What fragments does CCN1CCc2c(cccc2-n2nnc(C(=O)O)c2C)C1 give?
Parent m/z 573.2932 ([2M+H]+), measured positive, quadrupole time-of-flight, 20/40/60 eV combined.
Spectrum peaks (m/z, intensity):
143.0743 7 C10H9N+
144.0798 4 C10H10N+
158.0972 100 C11H12N+
172.1131 5
243.1609 49 C14H19N4+
287.1502 68 C15H19N4O2+
CCS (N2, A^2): 236.9
